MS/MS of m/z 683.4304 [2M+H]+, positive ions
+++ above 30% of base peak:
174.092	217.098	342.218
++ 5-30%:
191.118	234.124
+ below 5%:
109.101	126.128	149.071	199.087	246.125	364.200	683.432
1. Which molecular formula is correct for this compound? C20H27N3O2
2. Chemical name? N-{3-[({[2-(cyclohex-1-en-1-yl)ethyl]carbamoyl}amino)methyl]phenyl}cyclopropanecarboxamide
3. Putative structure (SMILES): C(CC1=CCCCC1)NC(=O)NCc1cccc(NC(=O)C2CC2)c1
4. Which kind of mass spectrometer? Bruker timsTOF Pro 2
5. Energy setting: 20/40/60 eV combined
6. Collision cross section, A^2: 260.7
